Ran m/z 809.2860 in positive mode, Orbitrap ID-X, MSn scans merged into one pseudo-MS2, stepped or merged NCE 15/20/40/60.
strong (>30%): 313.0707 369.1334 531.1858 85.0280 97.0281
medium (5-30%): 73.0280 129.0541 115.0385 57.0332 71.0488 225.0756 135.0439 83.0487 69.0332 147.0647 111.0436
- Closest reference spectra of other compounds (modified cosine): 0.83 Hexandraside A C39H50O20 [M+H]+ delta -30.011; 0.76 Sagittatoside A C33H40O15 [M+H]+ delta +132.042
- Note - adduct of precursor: [M+H]+
- Anyone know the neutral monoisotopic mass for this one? 808.2790
- Deduce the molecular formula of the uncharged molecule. C38H48O19
- What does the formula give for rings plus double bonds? 15
- To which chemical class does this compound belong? Phenylpropanoids and polyketides > Flavonoids > Flavonoid glycosides
- Proposed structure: COc1ccc(-c2oc3c(CC=C(C)C)c(OC4OC(CO)C(O)C(O)C4O)cc(O)c3c(=O)c2OC2OC(C)C(O)C(O)C2OC2OCC(O)C(O)C2O)cc1
- Common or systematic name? Epimedin B
- Occurs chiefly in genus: Epimedium
